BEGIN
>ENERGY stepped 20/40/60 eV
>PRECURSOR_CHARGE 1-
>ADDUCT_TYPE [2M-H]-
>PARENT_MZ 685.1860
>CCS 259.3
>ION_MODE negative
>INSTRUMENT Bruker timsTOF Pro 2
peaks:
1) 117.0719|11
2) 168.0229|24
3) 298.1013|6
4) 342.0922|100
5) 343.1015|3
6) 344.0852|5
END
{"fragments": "298.1013 C18H17ClNO-, 168.0229 C8H7ClNO-, 117.0719 C9H9-", "formula": "C19H18ClNO3", "rdbe": "11", "smiles": "C1(C(=O)O)CN(C(=O)c2cccc(Cl)c2C)CC1c1ccccc1"}
